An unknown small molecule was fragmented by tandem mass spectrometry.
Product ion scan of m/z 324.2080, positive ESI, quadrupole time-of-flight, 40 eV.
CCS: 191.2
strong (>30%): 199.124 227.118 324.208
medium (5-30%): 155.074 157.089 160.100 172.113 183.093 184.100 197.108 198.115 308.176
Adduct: [M+H]+
Formula: C20H25N3O
Smiles: CN(C)c1ccc(-c2cncc(C(=O)N3CCC(C)(C)C3)c2)cc1
